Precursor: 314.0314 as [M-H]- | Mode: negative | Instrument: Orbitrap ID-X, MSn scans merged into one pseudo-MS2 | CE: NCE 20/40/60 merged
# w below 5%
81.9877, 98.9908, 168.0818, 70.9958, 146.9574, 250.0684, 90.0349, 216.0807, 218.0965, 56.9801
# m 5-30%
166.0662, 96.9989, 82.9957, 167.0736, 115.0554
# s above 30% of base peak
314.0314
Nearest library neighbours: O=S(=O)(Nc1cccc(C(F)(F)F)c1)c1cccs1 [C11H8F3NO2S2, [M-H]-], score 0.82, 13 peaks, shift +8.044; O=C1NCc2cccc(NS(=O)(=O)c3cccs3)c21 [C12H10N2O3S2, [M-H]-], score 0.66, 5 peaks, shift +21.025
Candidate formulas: C16H13NO2S2 (-0.3 ppm), C13H11F2NO4S (+3.1 ppm), C7H13F4NO6S (-4.1 ppm), C11H8F3N5OS (-4.7 ppm); 36 CHNOPSFCl formulas within 5 ppm
MolecularFormula: C16H13NO2S2
Best-matching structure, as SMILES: O=S(=O)(Nc1ccc(-c2ccccc2)cc1)c1cccs1
